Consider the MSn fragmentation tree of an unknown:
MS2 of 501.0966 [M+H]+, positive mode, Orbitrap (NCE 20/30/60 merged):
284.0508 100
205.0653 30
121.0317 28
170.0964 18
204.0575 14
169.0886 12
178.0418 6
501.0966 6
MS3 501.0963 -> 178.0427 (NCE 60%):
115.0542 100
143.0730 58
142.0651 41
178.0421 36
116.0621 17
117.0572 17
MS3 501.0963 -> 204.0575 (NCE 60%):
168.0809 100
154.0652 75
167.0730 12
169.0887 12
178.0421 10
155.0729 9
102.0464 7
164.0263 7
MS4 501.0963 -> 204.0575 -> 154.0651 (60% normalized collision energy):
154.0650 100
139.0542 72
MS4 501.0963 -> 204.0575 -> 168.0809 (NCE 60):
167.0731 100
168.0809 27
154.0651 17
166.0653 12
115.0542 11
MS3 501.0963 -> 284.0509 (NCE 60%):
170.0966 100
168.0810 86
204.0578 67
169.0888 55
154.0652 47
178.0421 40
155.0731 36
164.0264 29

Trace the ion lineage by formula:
C21H21ClF3N4O3S+ -(C9H10F3N3O3S)-> C12H11ClN+ -(CH3Cl)-> C11H8N+
C21H21ClF3N4O3S+ -(C9H10F3N3O3S)-> C12H11ClN+ -(ClH)-> C12H10N+
C21H21ClF3N4O3S+ -(C8H6F3N3O)-> C13H15ClNO2S+
Question: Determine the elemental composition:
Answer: C21H20ClF3N4O3S
Question: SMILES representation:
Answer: CS(=O)(=O)CCCn1c(Cn2c(=O)n(CC(F)(F)F)c3ccncc32)cc2cc(Cl)ccc21
Question: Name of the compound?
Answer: Rilematovir
